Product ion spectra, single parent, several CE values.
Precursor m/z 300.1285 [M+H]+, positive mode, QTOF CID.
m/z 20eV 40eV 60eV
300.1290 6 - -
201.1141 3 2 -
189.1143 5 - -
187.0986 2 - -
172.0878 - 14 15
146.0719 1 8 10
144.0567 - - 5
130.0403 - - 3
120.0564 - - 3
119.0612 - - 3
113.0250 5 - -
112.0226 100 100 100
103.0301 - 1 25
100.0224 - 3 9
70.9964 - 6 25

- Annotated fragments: 172.0878 C10H10N3+, 146.0719 C8H8N3+, 112.0226 C5H6NS+, 103.0301 C6H3N2+
- Provide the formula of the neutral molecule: C15H17N5S
- Structural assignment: N1(c2ccc(C#N)cn2)CCN(Cc2cnc(C)s2)CC1
